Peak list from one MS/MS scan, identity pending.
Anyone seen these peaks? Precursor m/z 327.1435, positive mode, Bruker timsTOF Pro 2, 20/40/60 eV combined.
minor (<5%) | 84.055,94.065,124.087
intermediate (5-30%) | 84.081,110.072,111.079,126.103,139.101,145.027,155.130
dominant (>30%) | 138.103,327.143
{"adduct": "[M+H]+", "formula": "C15H17F3N4O", "smiles": "CC(C)c1nnc(CNC(=O)Cc2cc(F)c(F)cc2F)n1C"}
